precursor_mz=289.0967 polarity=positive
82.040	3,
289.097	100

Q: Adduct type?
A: [M+H]+
Q: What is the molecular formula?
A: C10H16N4O4S
Q: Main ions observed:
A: 82.040 C3H4N3+
Q: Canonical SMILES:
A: Cn1nncc1S(=O)(=O)N1CCC(C)(C)C1C(=O)O
Q: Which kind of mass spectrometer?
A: Orbitrap ID-X
Q: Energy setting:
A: NCE 20%
